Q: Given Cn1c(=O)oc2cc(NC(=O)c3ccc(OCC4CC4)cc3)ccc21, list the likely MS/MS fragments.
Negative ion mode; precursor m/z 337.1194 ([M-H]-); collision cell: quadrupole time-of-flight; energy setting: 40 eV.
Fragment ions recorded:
strong, >30%: 281.0573
medium, 5-30%: 266.0350, 253.0614, 175.0149
weak, <5%: 322.0963, 92.0264
Collision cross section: 192.1
